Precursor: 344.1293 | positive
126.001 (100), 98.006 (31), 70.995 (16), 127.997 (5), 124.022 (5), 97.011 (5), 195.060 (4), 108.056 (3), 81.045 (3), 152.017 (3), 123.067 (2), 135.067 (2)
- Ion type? [M+H]+
- Which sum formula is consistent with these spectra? C15H17N7OS
- MS2 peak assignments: 195.060 C9H11N2OS+, 126.001 C5H4NOS+, 98.006 C4H4NS+, 81.045 C4H5N2+
- Ring/double-bond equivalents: 11
- What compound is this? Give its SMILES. N1(c2cncc3nc(C)nn23)CCN(C(=O)c2scnc2C)CC1
- MS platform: Bruker timsTOF Pro 2
- Which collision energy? 60 eV
- CCS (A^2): 182.3
